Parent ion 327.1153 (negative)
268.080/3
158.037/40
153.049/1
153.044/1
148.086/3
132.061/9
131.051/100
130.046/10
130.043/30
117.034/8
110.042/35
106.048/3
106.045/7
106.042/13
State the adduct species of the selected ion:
[M-H]-
Determine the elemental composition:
C18H17FN2O3
What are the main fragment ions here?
158.037 C10H6O2-, 131.051 C9H7O-, 130.043 C9H6O-, 110.042 C6H5FN-, 106.042 C7H6O-
What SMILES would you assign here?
COc1cccc(C2CC2C(=O)Nc2ccc(F)c(C(N)=O)c2)c1
Instrument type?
Bruker timsTOF Pro 2
Which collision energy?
60 eV
Collision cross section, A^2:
187.0
